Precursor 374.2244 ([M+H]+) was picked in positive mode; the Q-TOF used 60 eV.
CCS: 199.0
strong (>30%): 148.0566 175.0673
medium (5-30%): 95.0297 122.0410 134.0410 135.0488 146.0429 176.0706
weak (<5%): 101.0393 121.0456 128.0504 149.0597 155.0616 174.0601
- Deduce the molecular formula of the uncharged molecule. C21H28FN3O2
- What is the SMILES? Fc1ccc(-n2ccc(CN3CCC(OCC4CCCCO4)CC3)n2)cc1
- Which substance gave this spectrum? 1-{[1-(4-fluorophenyl)-1H-pyrazol-3-yl]methyl}-4-[(oxan-2-yl)methoxy]piperidine
